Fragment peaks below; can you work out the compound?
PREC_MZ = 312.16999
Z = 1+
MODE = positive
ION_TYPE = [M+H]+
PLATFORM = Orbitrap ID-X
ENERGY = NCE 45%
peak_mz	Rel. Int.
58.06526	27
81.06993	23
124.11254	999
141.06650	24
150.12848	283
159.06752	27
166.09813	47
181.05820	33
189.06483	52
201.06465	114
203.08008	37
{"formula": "C18H21N3O2", "smiles": "CCc1ccc(N2C(=O)CC(Cn3nc(C)cc3C)C2=O)cc1"}
